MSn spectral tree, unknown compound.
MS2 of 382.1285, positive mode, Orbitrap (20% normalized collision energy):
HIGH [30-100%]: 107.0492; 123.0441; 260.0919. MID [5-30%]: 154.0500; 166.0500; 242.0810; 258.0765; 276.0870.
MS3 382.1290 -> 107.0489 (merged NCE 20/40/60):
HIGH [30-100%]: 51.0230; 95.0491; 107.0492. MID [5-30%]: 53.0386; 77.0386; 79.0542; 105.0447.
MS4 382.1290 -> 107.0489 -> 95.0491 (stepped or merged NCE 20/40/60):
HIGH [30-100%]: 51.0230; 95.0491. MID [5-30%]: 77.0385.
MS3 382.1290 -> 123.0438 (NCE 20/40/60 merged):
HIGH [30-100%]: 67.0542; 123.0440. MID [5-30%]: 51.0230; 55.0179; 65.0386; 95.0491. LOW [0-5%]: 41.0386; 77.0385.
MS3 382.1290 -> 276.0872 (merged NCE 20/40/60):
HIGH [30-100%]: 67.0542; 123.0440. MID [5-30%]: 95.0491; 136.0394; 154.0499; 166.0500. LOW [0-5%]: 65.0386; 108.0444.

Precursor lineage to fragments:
C21H20NO6+ -(C14H13NO5)-> C7H7O+ -(C)-> C6H7O+
C21H20NO6+ -(C14H13NO4)-> C7H7O2+
C21H20NO6+ -(C7H6O)-> C14H14NO5+
Adduct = [M+H]+
Formula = C21H19NO6
Name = Lavendustin A
Smiles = O=C(O)c1cc(N(Cc2ccccc2O)Cc2cc(O)ccc2O)ccc1O
